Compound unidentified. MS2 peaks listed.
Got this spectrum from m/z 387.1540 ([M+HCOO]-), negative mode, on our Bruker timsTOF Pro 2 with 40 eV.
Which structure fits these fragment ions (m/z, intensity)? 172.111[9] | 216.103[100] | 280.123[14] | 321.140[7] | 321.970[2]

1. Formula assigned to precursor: C18H22F3N2O4-
2. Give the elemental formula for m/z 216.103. C13H14NO2-
3. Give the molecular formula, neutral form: C17H21F3N2O2
4. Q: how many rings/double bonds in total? 7
5. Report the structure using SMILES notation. CC(C)(C)c1ccc(C(=O)NCC(=O)N2CCC2C(F)(F)F)cc1
